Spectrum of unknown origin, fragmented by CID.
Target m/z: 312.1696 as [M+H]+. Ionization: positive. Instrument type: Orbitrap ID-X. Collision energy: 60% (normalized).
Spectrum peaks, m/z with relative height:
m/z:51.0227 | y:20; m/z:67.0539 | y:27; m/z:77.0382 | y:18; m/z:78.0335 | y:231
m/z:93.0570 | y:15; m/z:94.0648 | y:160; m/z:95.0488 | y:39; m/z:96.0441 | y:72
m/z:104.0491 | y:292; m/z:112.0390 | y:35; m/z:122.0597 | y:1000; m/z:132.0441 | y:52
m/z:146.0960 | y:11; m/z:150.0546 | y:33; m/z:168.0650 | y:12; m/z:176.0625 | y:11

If [M+H]+ is correct, the neutral compound is 312.1696 - 1.0073 = 311.1623 Da.
13 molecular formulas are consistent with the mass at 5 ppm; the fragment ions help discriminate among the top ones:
C13H22ClN7 -0.6 ppm, 41%
C11H18FN9O +1.6 ppm, 96%
C18H21N3O2 -3.4 ppm, 99%
C16H20F3N3 +4.5 ppm, 38%
Equal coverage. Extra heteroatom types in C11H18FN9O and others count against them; C18H21N3O2 stands (-3.4 ppm, RDBE 10).
Explained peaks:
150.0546 C8H8NO2+, loss of C10H14N2
132.0441 C8H6NO+, loss of C10H16N2O
122.0597 C7H8NO+, loss of C11H14N2O
104.0491 C7H6N+, loss of C11H16N2O2
96.0441 C5H6NO+, loss of C13H16N2O
95.0488 C6H7O+, loss of C12H15N3O
94.0648 C6H8N+, loss of C12H14N2O2
78.0335 C5H4N+, loss of C13H18N2O2
Q: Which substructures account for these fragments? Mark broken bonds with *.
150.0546 *C(=O)c1ncccc1OCC
122.0597 *c1ncccc1OCC
104.0491 *C(*)Cc1ccncc1
96.0441 *C(=O)N1CCC(*)C1
Compound: CCOc1cccnc1C(=O)N1CCC(Cc2ccncc2)C1; Formula: C18H21N3O2
